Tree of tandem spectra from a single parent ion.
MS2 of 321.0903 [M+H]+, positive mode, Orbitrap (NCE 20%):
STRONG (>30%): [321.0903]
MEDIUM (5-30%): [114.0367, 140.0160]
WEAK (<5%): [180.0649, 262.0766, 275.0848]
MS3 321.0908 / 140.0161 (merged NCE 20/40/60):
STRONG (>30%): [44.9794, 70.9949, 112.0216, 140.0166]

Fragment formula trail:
C15H17N2O4S+, minus C9H11NO3 gives C6H6NOS+
Elemental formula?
C15H16N2O4S
Canonical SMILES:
Cc1nc(C)c(C(=O)Nc2ccc(OCC(=O)O)cc2C)s1
